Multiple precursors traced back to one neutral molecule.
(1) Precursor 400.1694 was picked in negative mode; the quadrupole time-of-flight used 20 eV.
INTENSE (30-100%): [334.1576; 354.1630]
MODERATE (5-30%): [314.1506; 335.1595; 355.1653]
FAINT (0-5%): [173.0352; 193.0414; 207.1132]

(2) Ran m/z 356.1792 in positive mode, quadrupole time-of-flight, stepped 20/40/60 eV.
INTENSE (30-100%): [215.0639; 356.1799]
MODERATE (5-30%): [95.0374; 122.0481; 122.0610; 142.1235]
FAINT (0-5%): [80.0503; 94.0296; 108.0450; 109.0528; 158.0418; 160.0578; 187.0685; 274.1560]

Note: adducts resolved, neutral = 355.1712 from 400.1694 as [M+HCOO]-, 355.1719 from 356.1792 as [M+H]+.
Formula: C17H23F2N3O3. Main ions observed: from the [M+H]+ precursor, 215.0639 C9H9F2N2O2+; 187.0685 C8H9F2N2O+; 142.1235 C8H16NO+. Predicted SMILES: CC1(C2CC2)CN(C(=O)NCc2ccncc2OCC(F)F)CCO1.
